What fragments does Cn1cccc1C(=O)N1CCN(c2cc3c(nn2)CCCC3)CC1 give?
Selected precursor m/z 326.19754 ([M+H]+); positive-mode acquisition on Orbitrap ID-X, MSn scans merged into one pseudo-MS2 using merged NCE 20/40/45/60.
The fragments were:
53.03847:106 80.04924:60 108.04412:999 217.10847:21 245.13981:102 326.19743:742
